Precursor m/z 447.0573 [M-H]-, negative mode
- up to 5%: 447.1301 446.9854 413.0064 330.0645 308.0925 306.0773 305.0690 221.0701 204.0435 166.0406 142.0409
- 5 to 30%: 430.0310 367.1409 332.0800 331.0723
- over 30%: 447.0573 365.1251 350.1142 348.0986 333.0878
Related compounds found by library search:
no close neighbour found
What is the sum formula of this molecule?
C20H16N8Se
Proposed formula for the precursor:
C20H15N8Se-
Which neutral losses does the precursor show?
H3N (ammonia) to 430.0310
List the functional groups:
benzene ring; imidazole
Structure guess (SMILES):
c1cc2nc(-c3ccc(-c4nc5ccc(C(=N)N)cc5[nH]4)[se]3)[nH]c2cc1C(=N)N
Instrument:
Orbitrap ID-X, MSn scans merged into one pseudo-MS2
Which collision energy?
stepped or merged NCE 20/40/60
